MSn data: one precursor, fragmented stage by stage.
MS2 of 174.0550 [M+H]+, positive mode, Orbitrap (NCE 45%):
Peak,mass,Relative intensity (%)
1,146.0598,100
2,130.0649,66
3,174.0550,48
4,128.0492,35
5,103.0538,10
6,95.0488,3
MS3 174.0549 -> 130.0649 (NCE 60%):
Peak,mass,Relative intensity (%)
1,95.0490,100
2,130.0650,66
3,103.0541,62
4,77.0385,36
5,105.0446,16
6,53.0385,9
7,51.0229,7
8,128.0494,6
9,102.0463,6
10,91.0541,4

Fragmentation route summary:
C10H8NO2+ -(CO2)-> C9H8N+
formula	C10H7NO2
class	Quinolines and derivatives
smiles	O=C(O)c1cnc2ccccc2c1
name	Quinoline-3-carboxylic acid
